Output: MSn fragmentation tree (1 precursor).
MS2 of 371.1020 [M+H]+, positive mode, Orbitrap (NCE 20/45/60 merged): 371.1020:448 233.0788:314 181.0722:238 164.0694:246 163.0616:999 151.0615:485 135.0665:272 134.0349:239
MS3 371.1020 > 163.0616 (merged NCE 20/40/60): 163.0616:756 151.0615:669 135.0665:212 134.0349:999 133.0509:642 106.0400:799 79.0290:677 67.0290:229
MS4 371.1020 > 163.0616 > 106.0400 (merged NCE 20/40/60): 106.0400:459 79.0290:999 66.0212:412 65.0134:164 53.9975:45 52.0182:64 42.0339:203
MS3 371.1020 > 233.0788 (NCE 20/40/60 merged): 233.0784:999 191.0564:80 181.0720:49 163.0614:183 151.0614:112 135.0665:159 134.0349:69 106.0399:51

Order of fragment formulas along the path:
C17H16ClN6O2+ -(C10H9ClN2O)-> C7H7N4O+ -(C2H3NO)-> C5H4N3+
C17H16ClN6O2+ -(C8H7Cl)-> C9H9N6O2+
Question: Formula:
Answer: C17H15ClN6O2
Question: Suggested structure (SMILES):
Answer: Cn1cnc2ncn(Cc3nc(CCc4ccc(Cl)cc4)no3)c(=O)c21
